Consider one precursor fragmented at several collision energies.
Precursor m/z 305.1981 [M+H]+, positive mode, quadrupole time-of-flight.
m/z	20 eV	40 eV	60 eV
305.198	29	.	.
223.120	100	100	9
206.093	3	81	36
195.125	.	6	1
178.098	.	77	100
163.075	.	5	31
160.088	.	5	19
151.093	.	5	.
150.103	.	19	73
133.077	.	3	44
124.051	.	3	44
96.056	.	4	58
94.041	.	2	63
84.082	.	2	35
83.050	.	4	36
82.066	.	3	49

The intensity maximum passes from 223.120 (C10H15N4O2+) at low energy to 178.098 (C9H12N3O+) at high energy.
Fragment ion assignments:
223.120 C10H15N4O2+; 206.093 C10H12N3O2+; 178.098 C9H12N3O+; 160.088 C9H10N3+; 150.103 C8H12N3+; 133.077 C8H9N2+; 124.051 C5H6N3O+; 96.056 C4H6N3+
Which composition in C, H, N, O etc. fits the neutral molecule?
C16H24N4O2
Structure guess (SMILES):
CC1CN(c2cncc(OC3CCCCC3)n2)CC1C(N)=O
